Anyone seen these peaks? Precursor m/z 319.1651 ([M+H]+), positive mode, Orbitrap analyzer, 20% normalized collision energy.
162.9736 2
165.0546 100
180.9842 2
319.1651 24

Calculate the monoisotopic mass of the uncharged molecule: 318.1580
Formula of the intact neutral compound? C17H22N2O4
Structure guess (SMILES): C1(=O)CC2(CCN(C(=O)c3cccc(OC)c3OC)CC2)CN1
